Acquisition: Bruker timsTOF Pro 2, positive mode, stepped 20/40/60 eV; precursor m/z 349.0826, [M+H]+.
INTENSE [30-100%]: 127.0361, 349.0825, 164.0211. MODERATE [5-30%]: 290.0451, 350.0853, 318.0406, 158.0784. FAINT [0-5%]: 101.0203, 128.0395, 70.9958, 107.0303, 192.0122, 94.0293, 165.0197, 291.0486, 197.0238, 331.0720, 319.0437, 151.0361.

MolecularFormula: C17H14F2N2O2S. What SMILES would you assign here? Fc1ccc(CN(C)C(=O)Cc2csc(-c3ccoc3)n2)cc1F.
